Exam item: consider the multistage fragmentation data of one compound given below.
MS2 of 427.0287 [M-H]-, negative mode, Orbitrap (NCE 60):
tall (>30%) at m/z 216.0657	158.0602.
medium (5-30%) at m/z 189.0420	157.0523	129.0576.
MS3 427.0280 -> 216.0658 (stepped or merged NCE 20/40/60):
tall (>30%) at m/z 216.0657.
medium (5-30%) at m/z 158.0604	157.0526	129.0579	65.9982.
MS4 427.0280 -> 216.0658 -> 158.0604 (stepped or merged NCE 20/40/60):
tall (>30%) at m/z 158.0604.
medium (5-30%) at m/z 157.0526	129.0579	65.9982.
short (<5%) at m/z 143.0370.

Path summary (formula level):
C20H16BrN2O4- -(C8H6BrNO)-> C12H10NO3- -(C2H2O2)-> C10H8NO-
1. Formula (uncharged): C20H17BrN2O4
2. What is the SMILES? COC(=O)c1cc(OCC(=O)Nc2ccc(Br)cc2)c2cc(C)ccc2n1
